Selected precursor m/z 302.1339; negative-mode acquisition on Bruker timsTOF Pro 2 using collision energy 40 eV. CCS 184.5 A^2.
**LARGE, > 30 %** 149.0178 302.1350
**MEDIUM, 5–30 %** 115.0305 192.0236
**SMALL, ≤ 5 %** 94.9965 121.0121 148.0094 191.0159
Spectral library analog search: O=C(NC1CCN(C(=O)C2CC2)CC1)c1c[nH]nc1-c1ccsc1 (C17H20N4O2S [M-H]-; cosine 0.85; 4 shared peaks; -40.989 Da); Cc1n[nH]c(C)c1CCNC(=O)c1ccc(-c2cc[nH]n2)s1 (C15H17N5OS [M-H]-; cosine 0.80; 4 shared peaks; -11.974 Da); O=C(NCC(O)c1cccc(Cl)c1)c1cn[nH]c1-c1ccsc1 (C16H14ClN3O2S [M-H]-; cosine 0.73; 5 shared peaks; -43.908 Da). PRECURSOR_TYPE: [M-H]-. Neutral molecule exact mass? 303.1405. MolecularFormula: C16H21N3OS. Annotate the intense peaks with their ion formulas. 192.0236 C8H6N3OS-; 191.0159 C8H5N3OS-; 149.0178 C7H5N2S-; 148.0094 C7H4N2S-. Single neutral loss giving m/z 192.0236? C8H14. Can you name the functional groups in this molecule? amide; thiophene; pyrazole. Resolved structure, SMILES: CC1CCC(NC(=O)c2ccc(-c3cc[nH]n3)s2)C(C)C1. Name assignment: N-(2,4-dimethylcyclohexyl)-5-(1H-pyrazol-3-yl)thiophene-2-carboxamide.
